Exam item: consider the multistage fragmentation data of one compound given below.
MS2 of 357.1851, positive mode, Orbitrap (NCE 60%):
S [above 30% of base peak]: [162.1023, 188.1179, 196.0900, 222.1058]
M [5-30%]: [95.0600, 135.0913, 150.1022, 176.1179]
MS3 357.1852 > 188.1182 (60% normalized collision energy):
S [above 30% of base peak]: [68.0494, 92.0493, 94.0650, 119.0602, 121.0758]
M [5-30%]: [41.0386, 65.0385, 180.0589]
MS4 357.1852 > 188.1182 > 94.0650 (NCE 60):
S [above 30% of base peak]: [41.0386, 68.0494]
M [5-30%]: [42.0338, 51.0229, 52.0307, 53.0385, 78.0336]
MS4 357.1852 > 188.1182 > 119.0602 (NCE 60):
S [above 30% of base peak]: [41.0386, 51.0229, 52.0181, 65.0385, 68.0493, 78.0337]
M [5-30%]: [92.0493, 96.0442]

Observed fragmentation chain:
C18H25N6S+ -(C7H11N3S)-> C11H14N3+ -(C4H7N)-> C7H7N2+
Which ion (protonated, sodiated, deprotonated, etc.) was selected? [M+H]+
Which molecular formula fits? C18H24N6S
Putative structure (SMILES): CSc1nc(C)c(C)c(N2CCN(c3ccnc(C4CC4)n3)CC2)n1
